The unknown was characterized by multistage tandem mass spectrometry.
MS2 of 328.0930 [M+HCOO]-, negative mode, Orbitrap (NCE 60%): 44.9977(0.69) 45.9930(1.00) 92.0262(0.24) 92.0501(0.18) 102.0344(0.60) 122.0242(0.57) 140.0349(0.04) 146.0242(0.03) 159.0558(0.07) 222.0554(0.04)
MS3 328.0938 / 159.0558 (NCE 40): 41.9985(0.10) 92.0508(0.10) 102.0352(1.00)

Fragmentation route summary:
C16H14N3O5-, minus C7H7NO4 gives C9H7N2O-
1. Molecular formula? C15H13N3O3
2. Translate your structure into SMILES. CN1C(=O)c2ccccc2NC1c1ccc([N+](=O)[O-])cc1
